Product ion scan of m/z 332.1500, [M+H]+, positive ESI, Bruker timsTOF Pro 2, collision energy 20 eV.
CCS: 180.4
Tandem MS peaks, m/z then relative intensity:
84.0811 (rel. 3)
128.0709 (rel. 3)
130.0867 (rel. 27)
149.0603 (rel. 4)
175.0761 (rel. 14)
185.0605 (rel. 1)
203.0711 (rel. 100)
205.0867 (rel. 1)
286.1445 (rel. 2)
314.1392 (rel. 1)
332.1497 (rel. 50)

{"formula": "C18H21NO5", "smiles": "O=C(O)C1CCCCN1C(=O)C1CC1c1ccc2c(c1)OCCO2", "name": "1-[2-(2,3-dihydro-1,4-benzodioxin-6-yl)cyclopropanecarbonyl]piperidine-2-carboxylic acid"}
